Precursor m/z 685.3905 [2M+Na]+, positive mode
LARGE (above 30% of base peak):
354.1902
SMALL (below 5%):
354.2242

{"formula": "C17H25N5O2", "instrument": "Bruker timsTOF Pro 2", "collision_energy": "20/40/60 eV combined", "ccs": "271.6"}
